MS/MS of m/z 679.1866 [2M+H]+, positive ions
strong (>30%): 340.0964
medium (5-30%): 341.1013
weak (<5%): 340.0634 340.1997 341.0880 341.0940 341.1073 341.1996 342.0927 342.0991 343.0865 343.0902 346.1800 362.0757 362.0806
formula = C14H17N3O5S
instrument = Bruker timsTOF Pro 2
collision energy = 20 eV
ccs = 243.6
